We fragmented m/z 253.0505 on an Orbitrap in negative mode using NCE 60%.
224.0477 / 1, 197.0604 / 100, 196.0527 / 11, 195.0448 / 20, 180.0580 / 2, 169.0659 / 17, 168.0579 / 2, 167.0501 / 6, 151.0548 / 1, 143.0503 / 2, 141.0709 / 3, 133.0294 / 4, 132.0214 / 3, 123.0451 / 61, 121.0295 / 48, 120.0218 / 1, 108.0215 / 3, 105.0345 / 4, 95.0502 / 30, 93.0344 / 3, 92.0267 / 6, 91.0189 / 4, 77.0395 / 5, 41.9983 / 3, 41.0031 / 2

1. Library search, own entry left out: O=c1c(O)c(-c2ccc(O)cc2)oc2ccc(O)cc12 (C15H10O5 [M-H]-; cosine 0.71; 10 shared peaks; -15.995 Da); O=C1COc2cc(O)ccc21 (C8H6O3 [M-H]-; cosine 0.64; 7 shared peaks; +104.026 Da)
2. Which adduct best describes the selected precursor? [M-H]-
3. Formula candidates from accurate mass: C15H10O4 (-0.5 ppm), C8H10N6O2S (-3.2 ppm), C9H11N4O3P (+3.5 ppm), C9H16Cl2N2O2 (-4.4 ppm), C16H11FS (+4.8 ppm); 15 CHNOPSFCl formulas within 5 ppm
4. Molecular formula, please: C15H10O4
5. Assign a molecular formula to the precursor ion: C15H9O4-
6. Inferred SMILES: c1(=O)c(O)c(-c2ccc(O)cc2)oc2ccccc12
7. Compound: 3,4'-DIHYDROXYFLAVONE
